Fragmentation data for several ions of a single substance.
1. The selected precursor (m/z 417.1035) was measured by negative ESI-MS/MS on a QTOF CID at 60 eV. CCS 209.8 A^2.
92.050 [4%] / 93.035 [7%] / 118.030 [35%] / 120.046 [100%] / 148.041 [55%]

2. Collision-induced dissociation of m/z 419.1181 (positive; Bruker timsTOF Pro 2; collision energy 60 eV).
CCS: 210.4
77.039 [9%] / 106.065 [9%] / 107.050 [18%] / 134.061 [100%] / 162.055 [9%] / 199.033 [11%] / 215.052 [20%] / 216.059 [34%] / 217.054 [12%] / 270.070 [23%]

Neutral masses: 418.1108 from 417.1035 as [M-H]-; 418.1108 from 419.1181 as [M+H]+.
Assigned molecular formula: C22H18N4O3S. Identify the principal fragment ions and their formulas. from the [M-H]- precursor, 148.041 C8H6NO2-; 120.046 C7H6NO-; 118.030 C7H4NO-; 93.035 C6H5O-; 92.050 C6H6N-. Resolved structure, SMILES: O=C(CCN1C(=O)COc2ccccc21)Nc1ccc(-c2cn3ccsc3n2)cc1.
